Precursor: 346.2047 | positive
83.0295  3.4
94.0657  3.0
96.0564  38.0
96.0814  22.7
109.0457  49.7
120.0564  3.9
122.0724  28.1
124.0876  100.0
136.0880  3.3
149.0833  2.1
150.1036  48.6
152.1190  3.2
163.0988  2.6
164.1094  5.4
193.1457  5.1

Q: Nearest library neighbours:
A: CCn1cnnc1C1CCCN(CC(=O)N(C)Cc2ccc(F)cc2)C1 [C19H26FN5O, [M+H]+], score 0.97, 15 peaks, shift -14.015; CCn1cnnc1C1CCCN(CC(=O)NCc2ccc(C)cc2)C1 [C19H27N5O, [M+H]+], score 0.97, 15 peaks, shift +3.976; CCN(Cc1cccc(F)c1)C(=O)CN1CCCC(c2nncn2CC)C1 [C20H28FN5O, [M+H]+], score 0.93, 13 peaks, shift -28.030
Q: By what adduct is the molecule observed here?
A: [M+H]+
Q: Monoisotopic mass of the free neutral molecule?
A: 345.1965
Q: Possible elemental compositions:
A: C17H31NO4S (+0.1 ppm), C15H25F2N5O2 (-0.6 ppm), C18H24FN5O (+2.7 ppm), C14H30ClF2N3O2 (-5.9 ppm), C17H32ClN3S (-9.0 ppm); 26 CHNOPSFCl formulas within 10 ppm
Q: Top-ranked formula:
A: C18H24FN5O
Q: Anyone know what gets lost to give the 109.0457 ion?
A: C11H19N5O
Q: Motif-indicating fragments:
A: 109.0457 = fluorobenzyl
Q: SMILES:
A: CCn1cnnc1C1CCCN(CC(=O)NCc2ccc(F)cc2)C1
Q: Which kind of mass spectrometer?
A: Bruker timsTOF Pro 2
Q: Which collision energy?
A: 60 eV
